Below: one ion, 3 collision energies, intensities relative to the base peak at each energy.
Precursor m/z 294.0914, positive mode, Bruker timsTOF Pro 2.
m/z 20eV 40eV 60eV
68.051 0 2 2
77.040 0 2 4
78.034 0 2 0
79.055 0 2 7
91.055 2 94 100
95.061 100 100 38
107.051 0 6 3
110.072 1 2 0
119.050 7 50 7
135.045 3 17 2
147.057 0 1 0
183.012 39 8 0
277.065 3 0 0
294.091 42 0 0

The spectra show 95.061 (C5H7N2+) as the strongest signal at low energy, with 91.055 (C7H7+) taking its place at high energy.
Precursor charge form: [M+H]+. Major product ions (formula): 183.012 C8H7O3S+; 119.050 C8H7O+; 95.061 C5H7N2+; 91.055 C7H7+. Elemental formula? C13H15N3O3S. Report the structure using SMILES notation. O=S(=O)(NCCc1cn[nH]c1)c1cccc2c1OCC2. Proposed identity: N-[2-(1H-pyrazol-4-yl)ethyl]-2,3-dihydro-1-benzofuran-7-sulfonamide.
